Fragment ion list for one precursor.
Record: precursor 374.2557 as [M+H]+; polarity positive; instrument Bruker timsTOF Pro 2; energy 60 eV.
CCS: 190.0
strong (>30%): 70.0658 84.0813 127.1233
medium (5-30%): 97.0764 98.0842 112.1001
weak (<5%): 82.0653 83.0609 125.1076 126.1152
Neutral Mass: 373.2478
Precursor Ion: C20H32N5O2+
Fragments: 127.1233 C7H15N2+; 84.0813 C5H10N+; 70.0658 C4H8N+
Diagnostic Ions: 84.0813 = tetrahydropyridinium (piperidine type)
Formula: C20H31N5O2
Rdbe: 8
Groups: amide; tertiary amine; pyridine; piperidine; piperazine
Smiles: CC(C(=O)N1CCC(CNC(=O)c2ccccn2)CC1)N1CCN(C)CC1
Name: N-({1-[2-(4-methylpiperazin-1-yl)propanoyl]piperidin-4-yl}methyl)pyridine-2-carboxamide
